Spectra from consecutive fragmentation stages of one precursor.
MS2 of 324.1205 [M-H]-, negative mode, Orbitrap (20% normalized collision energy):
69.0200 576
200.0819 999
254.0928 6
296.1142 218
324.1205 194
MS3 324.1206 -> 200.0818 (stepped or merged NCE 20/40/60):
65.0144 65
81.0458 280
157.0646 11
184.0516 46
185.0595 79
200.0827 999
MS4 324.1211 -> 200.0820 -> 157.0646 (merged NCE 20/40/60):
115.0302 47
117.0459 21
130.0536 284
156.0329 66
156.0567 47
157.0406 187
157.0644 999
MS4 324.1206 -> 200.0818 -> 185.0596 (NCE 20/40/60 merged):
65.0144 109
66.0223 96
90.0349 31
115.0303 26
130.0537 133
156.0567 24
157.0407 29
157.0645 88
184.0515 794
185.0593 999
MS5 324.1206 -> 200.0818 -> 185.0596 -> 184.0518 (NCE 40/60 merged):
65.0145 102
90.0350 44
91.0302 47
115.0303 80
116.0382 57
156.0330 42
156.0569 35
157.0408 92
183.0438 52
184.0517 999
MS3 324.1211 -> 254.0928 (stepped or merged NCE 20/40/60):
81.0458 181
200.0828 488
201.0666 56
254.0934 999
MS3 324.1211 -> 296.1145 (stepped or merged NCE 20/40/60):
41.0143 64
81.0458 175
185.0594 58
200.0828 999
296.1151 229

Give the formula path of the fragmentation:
C15H14N7O2- -(C4H4N4O)-> C11H10N3O- -(C2H3O)-> C9H7N3-
C15H14N7O2- -(C4H4N4O)-> C11H10N3O- -(CH3)-> C10H7N3O- -(H)-> C10H6N3O-
C15H14N7O2- -(CH2N4)-> C14H12N3O2-
C15H14N7O2- -(N2)-> C15H14N5O2-
Question: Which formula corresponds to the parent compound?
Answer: C15H15N7O2
Question: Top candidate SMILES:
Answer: Cn1ccnc1C(=O)c1ccc(NC(=O)CCn2cnnn2)cc1
